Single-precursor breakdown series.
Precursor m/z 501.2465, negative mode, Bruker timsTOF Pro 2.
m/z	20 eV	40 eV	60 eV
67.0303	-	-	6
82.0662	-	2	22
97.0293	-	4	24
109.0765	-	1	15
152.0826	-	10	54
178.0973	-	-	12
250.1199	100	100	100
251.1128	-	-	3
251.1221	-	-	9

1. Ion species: [2M-H]-
2. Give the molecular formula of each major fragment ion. 250.1199 C12H16N3O3-, 178.0973 C9H12N3O-, 152.0826 C7H10N3O-, 109.0765 C6H9N2-, 97.0293 C5H5O2-, 82.0662 C5H8N-
3. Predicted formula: C12H17N3O3
4. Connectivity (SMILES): CCCn1nccc1C(=O)NC1CC(C(=O)O)C1
